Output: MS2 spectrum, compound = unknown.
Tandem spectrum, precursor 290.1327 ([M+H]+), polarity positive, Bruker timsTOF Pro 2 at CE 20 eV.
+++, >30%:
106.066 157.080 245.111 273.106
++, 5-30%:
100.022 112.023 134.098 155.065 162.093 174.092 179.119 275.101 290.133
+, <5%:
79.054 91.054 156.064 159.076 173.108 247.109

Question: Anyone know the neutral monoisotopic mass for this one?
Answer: 289.1249
Question: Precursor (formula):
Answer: C15H20N3OS+
Question: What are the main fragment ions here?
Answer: 273.106 C15H17N2OS+, 245.111 C14H17N2S+, 157.080 C7H13N2S+, 106.066 C7H8N+, 100.022 C4H6NS+
Question: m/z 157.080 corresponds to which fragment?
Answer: C7H13N2S+
Question: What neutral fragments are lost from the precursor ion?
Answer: H3N (ammonia) to 273.106; CH3NO (formamide (or NH3 + CO)) to 245.111
Question: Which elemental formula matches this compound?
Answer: C15H19N3OS
Question: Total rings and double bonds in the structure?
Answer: 8
Question: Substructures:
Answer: amide, primary amine, benzene ring, thiazole
Question: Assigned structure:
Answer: CCN(CCc1nccs1)C(=O)C(N)c1ccccc1
Question: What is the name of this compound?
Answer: 2-amino-N-ethyl-2-phenyl-N-[2-(1,3-thiazol-2-yl)ethyl]acetamide
